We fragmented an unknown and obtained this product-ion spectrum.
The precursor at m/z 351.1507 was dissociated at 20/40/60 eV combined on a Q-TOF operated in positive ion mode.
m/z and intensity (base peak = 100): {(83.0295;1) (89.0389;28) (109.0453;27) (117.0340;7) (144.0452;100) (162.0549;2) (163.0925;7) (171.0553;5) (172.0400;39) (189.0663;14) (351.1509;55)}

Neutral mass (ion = [M+H]+): 351.1507 - 1.0073 = 350.1434 Da.
Within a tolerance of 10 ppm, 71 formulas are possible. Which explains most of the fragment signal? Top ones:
C14H19FN8S -0.9 ppm, 100%
C21H19FN2O2 +1.0 ppm, 100%
C16H22F4N2S -1.6 ppm, 100%
C18H20F2N2O3 -2.2 ppm, 100%
Equal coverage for C21H19FN2O2 and C14H19FN8S in the MS/MS; the formula we report is C21H19FN2O2 (+1.0 ppm, RDBE 13).
Proposed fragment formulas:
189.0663 C10H9N2O2+, loss of C11H11F
172.0400 C10H6NO2+, loss of C11H14FN
163.0925 C11H12F+, loss of C10H8N2O2
109.0453 C7H6F+, loss of C14H14N2O2; fluorobenzyl
89.0389 C7H5+, loss of C14H15FN2O2
Suggested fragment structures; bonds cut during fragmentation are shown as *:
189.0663 *NC(=O)c1cc2ccccc2c(=O)[nH]1
172.0400 *C(=O)c1cc2ccccc2c(=O)[nH]1
163.0925 *C1CCC(c2ccc(F)cc2)C1
109.0453 *C(*)c1ccc(F)cc1
The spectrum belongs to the C21H19FN2O2 compound O=C(NC1CCC(c2ccc(F)cc2)C1)c1cc2ccccc2c(=O)[nH]1.
